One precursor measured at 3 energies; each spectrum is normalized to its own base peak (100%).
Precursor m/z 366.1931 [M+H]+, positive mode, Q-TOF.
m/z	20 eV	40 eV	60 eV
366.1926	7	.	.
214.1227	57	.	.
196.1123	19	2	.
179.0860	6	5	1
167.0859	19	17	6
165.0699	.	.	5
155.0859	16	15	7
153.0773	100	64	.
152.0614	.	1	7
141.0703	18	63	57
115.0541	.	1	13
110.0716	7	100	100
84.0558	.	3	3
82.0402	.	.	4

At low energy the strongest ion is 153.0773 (C6H9N4O+), but at high energy 110.0716 (C5H8N3+) outgrows it.
fragments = 214.1227 C14H16NO+; 196.1123 C14H14N+; 167.0859 C13H11+; 155.0859 C12H11+; 153.0773 C6H9N4O+; 141.0703 C11H9+; 110.0716 C5H8N3+
formula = C20H23N5O2
smiles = CC(NC(=O)N1CC(OCc2cccc3ccccc23)C1)c1nncn1C
